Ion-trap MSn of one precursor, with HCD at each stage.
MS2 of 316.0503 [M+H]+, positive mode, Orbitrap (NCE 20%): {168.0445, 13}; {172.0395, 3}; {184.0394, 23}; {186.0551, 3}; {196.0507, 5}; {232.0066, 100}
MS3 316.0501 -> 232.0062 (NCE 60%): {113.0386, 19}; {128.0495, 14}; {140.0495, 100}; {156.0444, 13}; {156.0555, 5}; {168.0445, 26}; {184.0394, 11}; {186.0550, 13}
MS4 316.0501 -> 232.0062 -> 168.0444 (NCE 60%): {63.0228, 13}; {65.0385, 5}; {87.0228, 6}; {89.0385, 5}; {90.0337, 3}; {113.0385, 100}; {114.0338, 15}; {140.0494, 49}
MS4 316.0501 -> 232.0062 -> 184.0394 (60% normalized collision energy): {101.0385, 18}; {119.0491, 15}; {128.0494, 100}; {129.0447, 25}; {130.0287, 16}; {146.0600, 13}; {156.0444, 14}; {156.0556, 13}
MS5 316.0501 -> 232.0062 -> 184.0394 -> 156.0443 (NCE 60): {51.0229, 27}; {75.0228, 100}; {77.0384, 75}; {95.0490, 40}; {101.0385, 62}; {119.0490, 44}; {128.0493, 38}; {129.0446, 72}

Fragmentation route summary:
C13H10N5O3S+ -(C2H4N4)-> C11H6NO3S+ -(O2S)-> C11H6NO+
C13H10N5O3S+ -(C2H4N4)-> C11H6NO3S+ -(OS)-> C11H6NO2+ -(CO)-> C10H6NO+
FORMULA	C13H9N5O3S
SMILES	O=C1Nc2ccc(S(=O)(=O)Nc3ncn[nH]3)c3cccc1c23
